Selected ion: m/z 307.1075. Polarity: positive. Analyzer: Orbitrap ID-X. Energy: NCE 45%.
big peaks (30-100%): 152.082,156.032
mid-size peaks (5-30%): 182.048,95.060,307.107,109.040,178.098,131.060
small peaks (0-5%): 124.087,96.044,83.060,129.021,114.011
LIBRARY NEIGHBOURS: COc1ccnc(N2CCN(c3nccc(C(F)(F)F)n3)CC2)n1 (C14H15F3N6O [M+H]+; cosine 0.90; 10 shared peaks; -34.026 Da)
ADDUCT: [M+H]+
NEUTRAL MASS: 306.0996
FORMULA: C13H15ClN6O
SMILES: COc1ccnc(N2CCN(c3ncc(Cl)cn3)CC2)n1
NAME: 2-[4-(5-chloropyrimidin-2-yl)piperazin-1-yl]-4-methoxypyrimidine
